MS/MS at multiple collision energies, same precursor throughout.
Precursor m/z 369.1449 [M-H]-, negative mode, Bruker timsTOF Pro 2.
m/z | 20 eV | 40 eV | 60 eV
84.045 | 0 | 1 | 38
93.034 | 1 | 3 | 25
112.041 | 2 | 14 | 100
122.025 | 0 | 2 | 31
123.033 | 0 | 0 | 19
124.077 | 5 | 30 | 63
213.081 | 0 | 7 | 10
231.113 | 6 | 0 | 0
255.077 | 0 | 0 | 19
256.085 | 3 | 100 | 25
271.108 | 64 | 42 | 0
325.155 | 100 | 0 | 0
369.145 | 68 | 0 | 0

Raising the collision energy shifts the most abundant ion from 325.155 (C19H21N2O3-) to 112.041 (C5H6NO2-).
{"formula": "C20H22N2O5", "smiles": "Cc1oc(CN(C)C(=O)C2CC(=O)N(Cc3ccccc3)C2)cc1C(=O)O"}
